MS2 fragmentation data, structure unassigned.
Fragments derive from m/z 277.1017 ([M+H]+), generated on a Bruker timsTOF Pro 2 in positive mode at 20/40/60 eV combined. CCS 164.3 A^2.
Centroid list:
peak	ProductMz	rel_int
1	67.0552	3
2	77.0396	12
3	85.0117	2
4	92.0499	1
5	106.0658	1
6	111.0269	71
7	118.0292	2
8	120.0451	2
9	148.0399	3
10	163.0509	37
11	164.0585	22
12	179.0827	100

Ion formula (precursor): C14H17N2O2S+. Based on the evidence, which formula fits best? C14H16N2O2S. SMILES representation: COc1ccc(C(N)=O)cc1NCCc1cccs1.
